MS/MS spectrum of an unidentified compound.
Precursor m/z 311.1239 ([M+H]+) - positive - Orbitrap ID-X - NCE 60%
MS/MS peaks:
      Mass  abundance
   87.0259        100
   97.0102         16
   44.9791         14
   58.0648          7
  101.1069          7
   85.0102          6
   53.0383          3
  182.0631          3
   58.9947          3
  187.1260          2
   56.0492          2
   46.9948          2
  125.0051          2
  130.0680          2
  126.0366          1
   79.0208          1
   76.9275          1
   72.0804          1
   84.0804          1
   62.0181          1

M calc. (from [M+H]+): 311.1239 - 1.0073 = 310.1166 Da
Candidates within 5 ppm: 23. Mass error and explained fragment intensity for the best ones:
C12H20F2N2O3S +1.1 ppm, 99%
C15H22N2OS2 -2.4 ppm, 99%
C8H19FN8S2 +2.6 ppm, 95%
C15H19FN2O2S +4.8 ppm, 99%
Coverage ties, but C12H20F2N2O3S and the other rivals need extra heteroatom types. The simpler C15H22N2OS2 is right (-2.4 ppm; RDBE 6).
Product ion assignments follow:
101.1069 C5H13N2+, loss of C10H10OS2
97.0102 C5H5S+, loss of C10H18N2OS
87.0259 C4H7S+, loss of C11H16N2OS
58.0648 C3H8N+, loss of C12H15NOS2
44.9791 CHS+, loss of C14H22N2OS
Candidate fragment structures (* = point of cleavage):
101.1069 *N1CCCN(*)CC1
97.0102 *Cc1ccsc1
87.0259 *C1CCSC1
Formula C15H22N2OS2 - structure O=C(Cc1ccsc1)N1CCCN(C2CCSC2)CC1.
